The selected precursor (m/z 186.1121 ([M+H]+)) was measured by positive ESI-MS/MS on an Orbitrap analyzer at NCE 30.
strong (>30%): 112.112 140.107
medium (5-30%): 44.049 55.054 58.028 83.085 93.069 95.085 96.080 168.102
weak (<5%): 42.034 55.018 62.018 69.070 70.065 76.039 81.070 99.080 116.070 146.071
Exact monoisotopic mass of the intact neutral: 185.1052
Which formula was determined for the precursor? C9H16NO3+
Exercise: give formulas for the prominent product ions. 140.107 C8H14NO+, 112.112 C7H14N+, 96.080 C6H10N+, 93.069 C7H9+, 83.085 C6H11+, 58.028 C2H4NO+, 55.054 C4H7+, 44.049 C2H6N+
Label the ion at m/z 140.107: C8H14NO+
Losses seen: CH2O2 (formic acid (or H2O + CO)) to 140.107
Neutral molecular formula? C9H15NO3
rdbe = 3
Please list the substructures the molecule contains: carboxylic acid; lactam
Proper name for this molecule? 2-(2-oxoazocan-1-yl)acetic acid
Q: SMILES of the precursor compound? O=C(O)CN1CCCCCCC1=O
